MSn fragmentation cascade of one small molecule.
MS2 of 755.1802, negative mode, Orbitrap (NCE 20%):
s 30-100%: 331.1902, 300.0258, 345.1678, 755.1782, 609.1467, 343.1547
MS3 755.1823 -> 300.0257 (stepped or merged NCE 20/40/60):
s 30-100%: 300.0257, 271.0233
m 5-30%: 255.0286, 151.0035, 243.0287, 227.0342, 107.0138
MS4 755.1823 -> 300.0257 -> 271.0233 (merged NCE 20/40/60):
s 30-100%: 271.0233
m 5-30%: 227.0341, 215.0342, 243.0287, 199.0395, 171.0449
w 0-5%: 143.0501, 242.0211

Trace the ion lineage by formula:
C36H35O18- -(C21H27O11)-> C15H8O7- -(CHO)-> C14H7O6-
Adduct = [M-H]-
Formula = C36H36O18
Class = Phenylpropanoids and polyketides > Flavonoids > Flavonoid glycosides
Smiles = c1(O)cc(O)cc2oc(-c3ccc(O)c(O)c3)c(OC3OC(COC4OC(C)C(O)C(O)C4O)C(OC(=O)C=Cc4ccc(O)cc4)C(O)C3O)c(=O)c12
Name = Variabiloside E
